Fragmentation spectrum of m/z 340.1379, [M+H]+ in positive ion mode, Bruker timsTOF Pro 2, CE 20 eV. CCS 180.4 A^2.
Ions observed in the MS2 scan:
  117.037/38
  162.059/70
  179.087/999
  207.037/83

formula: C17H22FNO3S
fragments: 179.087 C11H12FO+; 162.059 C6H12NO2S+; 117.037 C5H9OS+
smiles: C(=O)(NC1CC(C)(C)Oc2cc(F)ccc21)C1(O)CCSCC1
